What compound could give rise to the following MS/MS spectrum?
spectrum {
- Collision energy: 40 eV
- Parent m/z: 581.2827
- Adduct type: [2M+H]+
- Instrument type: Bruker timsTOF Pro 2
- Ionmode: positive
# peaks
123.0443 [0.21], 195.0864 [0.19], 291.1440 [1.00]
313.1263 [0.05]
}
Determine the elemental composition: C14H18N4O3. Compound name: 5-[1-(2,5-dimethylfuran-3-carbonyl)piperidin-3-yl]-1,3,4-oxadiazol-2-amine. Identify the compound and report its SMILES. Cc1cc(C(=O)N2CCCC(c3nnc(N)o3)C2)c(C)o1.
